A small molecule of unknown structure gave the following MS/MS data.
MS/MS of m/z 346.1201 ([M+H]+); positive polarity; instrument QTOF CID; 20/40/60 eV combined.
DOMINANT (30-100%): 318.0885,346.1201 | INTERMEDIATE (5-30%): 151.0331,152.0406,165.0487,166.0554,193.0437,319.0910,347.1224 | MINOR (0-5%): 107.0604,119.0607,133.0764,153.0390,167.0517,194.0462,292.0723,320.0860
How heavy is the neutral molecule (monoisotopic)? 345.1123. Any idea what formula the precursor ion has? C15H19F3N3OS+. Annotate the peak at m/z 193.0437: C9H9N2OS+. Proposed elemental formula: C15H18F3N3OS. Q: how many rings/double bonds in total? 7. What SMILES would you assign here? Cc1cn2c(CCC(=O)N(CC(F)(F)F)C3CCC3)csc2n1.
